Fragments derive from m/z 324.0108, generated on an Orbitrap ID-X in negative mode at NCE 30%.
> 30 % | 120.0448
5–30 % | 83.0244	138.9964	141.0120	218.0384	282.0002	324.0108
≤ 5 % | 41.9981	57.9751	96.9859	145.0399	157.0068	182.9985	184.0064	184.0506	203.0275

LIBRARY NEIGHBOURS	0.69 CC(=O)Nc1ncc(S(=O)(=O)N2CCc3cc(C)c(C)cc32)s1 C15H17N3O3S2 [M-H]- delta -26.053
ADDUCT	[M-H]-
CANDIDATE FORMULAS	C12H6ClF2N5O2 (+0.8 ppm), C9H15ClF3NO2S2 (-1.3 ppm), C14H10Cl2FN3O (-1.3 ppm), C12H11N3O4S2 (-3.1 ppm), C11H10ClF2NO6 (+4.9 ppm); 44 CHNOPSFCl formulas within 5 ppm
FORMULA	C12H11N3O4S2
SMILES	c1cccc(C(=O)NS(=O)(=O)c2cnc(NC(C)=O)s2)c1
